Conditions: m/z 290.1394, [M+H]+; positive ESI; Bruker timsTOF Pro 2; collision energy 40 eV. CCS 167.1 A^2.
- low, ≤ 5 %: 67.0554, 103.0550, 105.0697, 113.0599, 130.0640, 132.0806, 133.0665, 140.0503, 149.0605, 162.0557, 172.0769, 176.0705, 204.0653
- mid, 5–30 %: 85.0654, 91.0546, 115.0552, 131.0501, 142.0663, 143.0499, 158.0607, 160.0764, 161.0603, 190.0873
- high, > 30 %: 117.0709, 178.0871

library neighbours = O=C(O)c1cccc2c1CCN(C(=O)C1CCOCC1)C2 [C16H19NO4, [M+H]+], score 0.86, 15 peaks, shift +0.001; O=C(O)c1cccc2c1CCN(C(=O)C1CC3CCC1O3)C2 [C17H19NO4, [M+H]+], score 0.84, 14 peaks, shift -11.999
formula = C16H19NO4
fragments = 190.0873 C11H12NO2+, 178.0871 C10H12NO2+, 160.0764 C10H10NO+, 117.0709 C9H9+, 115.0552 C9H7+
groups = carboxylic acid, amide, benzene ring
smiles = O=C(O)c1cccc2c1CCN(C(=O)C1CCCOC1)C2
name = 2-(oxane-3-carbonyl)-1,2,3,4-tetrahydroisoquinoline-5-carboxylic acid
